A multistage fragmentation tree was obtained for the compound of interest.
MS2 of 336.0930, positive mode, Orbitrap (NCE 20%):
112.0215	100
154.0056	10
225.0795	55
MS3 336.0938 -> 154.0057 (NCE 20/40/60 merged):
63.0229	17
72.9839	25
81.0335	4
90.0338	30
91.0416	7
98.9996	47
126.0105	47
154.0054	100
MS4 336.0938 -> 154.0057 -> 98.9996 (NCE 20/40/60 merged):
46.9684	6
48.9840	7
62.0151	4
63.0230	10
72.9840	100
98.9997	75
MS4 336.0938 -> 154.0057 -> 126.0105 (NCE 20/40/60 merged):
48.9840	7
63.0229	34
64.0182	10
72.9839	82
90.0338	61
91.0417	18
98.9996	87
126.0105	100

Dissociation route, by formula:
C16H19ClN3OS+ -(C9H14N2S)-> C7H5ClNO+ -(C2HNO)-> C5H4Cl+
C16H19ClN3OS+ -(C9H14N2S)-> C7H5ClNO+ -(CO)-> C6H5ClN+
Q: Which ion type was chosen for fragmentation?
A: [M+H]+
Q: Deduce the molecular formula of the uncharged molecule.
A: C16H18ClN3OS
Q: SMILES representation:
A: Cc1ncc(CNc2ccc(Cl)cc2C(=O)N2CCCC2)s1
